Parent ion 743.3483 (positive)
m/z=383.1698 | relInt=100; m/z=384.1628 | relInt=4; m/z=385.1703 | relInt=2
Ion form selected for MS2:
[2M+Na]+
Give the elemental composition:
C18H24N4O4
MS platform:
Bruker timsTOF Pro 2
Energy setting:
40 eV
CCS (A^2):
275.3
